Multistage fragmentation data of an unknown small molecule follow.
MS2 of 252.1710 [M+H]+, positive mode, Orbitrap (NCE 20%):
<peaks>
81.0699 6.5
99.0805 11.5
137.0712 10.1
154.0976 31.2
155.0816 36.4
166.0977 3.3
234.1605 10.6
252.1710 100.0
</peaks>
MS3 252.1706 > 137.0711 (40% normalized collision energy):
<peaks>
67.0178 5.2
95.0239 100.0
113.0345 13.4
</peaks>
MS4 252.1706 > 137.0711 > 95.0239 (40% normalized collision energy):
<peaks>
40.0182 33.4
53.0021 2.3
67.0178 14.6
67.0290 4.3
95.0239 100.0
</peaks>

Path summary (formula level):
C13H22N3O2+ -(C6H13NO)-> C7H9N2O+ -(C3H6)-> C4H3N2O+
From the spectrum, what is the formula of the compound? C13H21N3O2
What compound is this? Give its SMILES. CC(C)n1ccc(C(=O)NCC2CCCCO2)n1
Compound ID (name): N-[(oxan-2-yl)methyl]-1-(propan-2-yl)-1H-pyrazole-3-carboxamide
